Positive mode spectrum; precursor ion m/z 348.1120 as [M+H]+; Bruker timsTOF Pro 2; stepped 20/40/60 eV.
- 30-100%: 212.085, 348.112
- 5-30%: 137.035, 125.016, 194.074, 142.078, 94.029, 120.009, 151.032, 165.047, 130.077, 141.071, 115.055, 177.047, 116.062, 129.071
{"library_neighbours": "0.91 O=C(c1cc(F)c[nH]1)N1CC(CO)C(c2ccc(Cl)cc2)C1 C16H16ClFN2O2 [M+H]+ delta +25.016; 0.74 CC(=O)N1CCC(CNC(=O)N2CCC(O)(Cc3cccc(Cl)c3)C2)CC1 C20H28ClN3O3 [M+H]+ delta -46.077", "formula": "C17H18ClN3O3", "smiles": "NC(=O)c1c[nH]c(C(=O)N2CC(CO)C(c3ccc(Cl)cc3)C2)c1", "name": "5-[(3R,4S)-3-(4-chlorophenyl)-4-(hydroxymethyl)pyrrolidine-1-carbonyl]-1H-pyrrole-3-carboxamide"}
